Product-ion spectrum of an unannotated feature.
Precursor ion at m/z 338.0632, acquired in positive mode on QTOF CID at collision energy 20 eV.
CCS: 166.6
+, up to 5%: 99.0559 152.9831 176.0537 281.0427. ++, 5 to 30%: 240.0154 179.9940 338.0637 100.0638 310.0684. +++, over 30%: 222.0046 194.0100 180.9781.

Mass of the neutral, [M+H]+ basis: 338.0632 - 1.0073 = 337.0559 Da
Exam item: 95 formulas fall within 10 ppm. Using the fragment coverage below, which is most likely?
C10H12FN3O9 +0.5 ppm, 99%
C8H14F3N3O6S +1.1 ppm, 100%
C14H15N3O3S2 +1.3 ppm, 100%
C10H11F3N5O3P +2.3 ppm, 100%
C14H15N3O3S2 or C8H14F3N3O6S? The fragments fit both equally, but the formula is C14H15N3O3S2 (+1.3 ppm, RDBE 9).
Interpreting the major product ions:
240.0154 C10H10NO2S2+, loss of C4H6N2O
222.0046 C10H8NOS2+, loss of C4H8N2O2
194.0100 C9H8NS2+, loss of C5H8N2O3
179.9940 C8H6NS2+, loss of C6H10N2O3
100.0638 C4H8N2O+, loss of C10H8NO2S2
Substructures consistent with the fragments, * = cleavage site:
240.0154 *S(=O)(=O)c1nc(C)sc1-c1ccccc1
100.0638 *N1CCNC(=O)C1
Everything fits 4-[(2-methyl-5-phenyl-1,3-thiazol-4-yl)sulfonyl]piperazin-2-one, C14H15N3O3S2, SMILES Cc1nc(S(=O)(=O)N2CCNC(=O)C2)c(-c2ccccc2)s1.
